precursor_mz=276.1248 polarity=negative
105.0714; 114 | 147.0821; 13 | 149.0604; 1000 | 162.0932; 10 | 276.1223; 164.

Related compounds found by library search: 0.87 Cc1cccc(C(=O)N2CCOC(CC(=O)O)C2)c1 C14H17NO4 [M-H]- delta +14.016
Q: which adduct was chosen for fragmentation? [M-H]-
Which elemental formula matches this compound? C15H19NO4
Note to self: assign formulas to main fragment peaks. 105.0714 C8H9-
Structure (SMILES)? Cc1cc(C)cc(C(=O)N2CCOC(CC(=O)O)C2)c1
Instrument: Bruker timsTOF Pro 2
Which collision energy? stepped 20/40/60 eV
CCS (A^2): 178.5
